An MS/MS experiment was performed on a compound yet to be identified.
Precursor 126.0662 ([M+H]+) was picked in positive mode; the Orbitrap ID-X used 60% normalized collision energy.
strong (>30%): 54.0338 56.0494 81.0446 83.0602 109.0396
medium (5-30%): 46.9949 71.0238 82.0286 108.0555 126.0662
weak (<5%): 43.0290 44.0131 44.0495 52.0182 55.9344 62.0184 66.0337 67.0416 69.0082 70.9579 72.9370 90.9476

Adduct [M+H]+ -> M = 126.0662 - 1.0073 = 125.0589 Da
Only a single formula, C5H7N3O, lies within 5 ppm of the measured mass (+0.1 ppm, RDBE 4).
Main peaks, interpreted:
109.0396 C5H5N2O+, loss of ammonia (H3N)
108.0555 C5H6N3+, loss of water (H2O)
83.0602 C4H7N2+, loss of CHNO
81.0446 C4H5N2+, loss of CH3NO
Likely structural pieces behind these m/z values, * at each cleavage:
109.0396 *c1[nH]c(=O)ncc1C
Class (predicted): Pyrimidines and pyrimidine derivatives
The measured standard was 5-Methylcytosine (C5H7N3O), SMILES Cc1cnc(=O)[nH]c1N.
Heads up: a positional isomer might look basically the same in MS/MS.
